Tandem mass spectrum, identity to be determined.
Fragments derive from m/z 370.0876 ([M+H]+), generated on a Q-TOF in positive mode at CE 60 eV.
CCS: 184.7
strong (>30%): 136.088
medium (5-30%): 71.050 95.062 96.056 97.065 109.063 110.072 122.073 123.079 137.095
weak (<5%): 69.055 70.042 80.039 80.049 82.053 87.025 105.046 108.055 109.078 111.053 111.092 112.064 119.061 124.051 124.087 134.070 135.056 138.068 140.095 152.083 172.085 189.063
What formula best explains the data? C15H16FN3O5S. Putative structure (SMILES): Cc1c(NS(=O)(=O)c2ccc(C(=O)O)cc2F)cnn1C1CCOC1.
